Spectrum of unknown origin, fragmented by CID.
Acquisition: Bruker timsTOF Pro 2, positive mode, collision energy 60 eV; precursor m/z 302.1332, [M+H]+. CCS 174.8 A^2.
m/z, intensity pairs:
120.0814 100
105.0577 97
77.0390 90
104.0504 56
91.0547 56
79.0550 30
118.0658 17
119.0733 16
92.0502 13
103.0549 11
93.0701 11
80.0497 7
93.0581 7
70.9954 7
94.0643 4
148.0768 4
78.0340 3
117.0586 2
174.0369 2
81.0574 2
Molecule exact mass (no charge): 301.1249. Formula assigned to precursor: C16H20N3OS+. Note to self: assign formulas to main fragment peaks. 120.0814 C8H10N+; 105.0577 C7H7N+; 104.0504 C7H6N+; 91.0547 C7H7+; 77.0390 C6H5+. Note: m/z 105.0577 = C7H7N+. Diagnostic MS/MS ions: 77.0390 = phenyl. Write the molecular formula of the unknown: C16H19N3OS. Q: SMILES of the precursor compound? c1ccc(N(C)C)cc1C(=O)NCc1csc(C2CC2)n1.
